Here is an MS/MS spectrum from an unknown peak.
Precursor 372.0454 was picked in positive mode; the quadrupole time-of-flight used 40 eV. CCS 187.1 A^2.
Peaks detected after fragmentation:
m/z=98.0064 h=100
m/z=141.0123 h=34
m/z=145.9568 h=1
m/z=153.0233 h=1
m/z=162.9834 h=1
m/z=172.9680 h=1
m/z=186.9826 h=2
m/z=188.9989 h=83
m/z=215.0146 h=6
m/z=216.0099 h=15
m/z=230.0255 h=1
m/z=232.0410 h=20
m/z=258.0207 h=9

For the [M+H]+ case the neutral comes to 372.0454 - 1.0073 = 371.0381 Da.
Of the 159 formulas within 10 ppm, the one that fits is C14H15Cl2N5OS (+1.9 ppm, RDBE 9).
Main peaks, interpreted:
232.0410 C9H12Cl2N3+, loss of C5H4N2OS
141.0123 C5H5N2OS+, loss of C9H11Cl2N3
98.0064 C4H4NS+, loss of C10H12Cl2N4O
All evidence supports C14H15Cl2N5OS with the connectivity O=C(NCc1nccs1)N1CCN(c2ncc(Cl)cc2Cl)CC1.
